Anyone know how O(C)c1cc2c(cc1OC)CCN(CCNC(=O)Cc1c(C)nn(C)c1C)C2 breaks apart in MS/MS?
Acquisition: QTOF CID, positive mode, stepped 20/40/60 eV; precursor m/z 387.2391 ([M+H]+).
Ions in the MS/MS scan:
TALL (30-100%): m/z 123.092 [C7H11N2+], 387.240 [C21H31N4O3+], 194.129 [C10H16N3O+]
MEDIUM (5-30%): m/z 223.156 [C11H19N4O+], 151.087 [C8H11N2O+]
